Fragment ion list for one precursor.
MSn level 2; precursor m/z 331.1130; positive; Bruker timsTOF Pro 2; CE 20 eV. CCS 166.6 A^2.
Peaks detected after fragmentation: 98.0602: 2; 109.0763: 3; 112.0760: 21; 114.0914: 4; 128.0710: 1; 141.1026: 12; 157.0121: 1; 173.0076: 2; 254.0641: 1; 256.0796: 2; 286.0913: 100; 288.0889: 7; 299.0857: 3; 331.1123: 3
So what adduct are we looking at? [M+H]+
What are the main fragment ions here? 299.0857 C13H16FN2O3S+; 286.0913 C13H17FNO3S+; 141.1026 C7H13N2O+; 114.0914 C6H12NO+; 112.0760 C6H10NO+; 109.0763 C6H9N2+
Neutral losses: CH4O (methanol) to 299.0857, CH3NO (formamide (or NH3 + CO)) to 286.0913
MolecularFormula: C14H19FN2O4S
Substructures: amide, methoxy, sulfonamide, benzene ring, pyrrolidine, aryl fluoride
Connectivity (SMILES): COCC1(C(N)=O)CCCN1S(=O)(=O)c1ccc(C)cc1F
Any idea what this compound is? 1-(2-fluoro-4-methylbenzenesulfonyl)-2-(methoxymethyl)pyrrolidine-2-carboxamide
